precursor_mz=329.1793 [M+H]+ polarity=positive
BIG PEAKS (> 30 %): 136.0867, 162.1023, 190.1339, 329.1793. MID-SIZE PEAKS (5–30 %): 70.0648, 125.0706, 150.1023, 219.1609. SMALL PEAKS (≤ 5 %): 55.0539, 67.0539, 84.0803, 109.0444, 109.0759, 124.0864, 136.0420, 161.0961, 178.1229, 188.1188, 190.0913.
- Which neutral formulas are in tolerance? C18H24N4S (-0.4 ppm), C8H22F2N10S (+0.8 ppm), C20H25ClN2 (+4.3 ppm); 19 CHNOPSFCl formulas within 5 ppm
- Molecular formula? C18H24N4S
- Any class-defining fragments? 84.0803 = tetrahydropyridinium (piperidine type)
- Substructures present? tertiary amine, piperidine, thiophene, pyrimidine
- Candidate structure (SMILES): Cc1cc(C)nc(N2CCC(N3CCc4sccc4C3)CC2)n1
- MS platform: Orbitrap ID-X
- CE: NCE 20/30/60 merged
